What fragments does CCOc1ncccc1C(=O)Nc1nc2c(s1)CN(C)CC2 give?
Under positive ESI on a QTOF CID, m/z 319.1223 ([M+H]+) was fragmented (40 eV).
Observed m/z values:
Ion m/z, Int., Ion
94.0293, 0.07, C5H4NO+
122.0242, 0.80, C6H4NO2+
122.0609, 0.04, C7H8NO+
124.0396, 0.03, C6H6NO2+
150.0553, 1.00, C8H8NO2+
CCS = 180.7
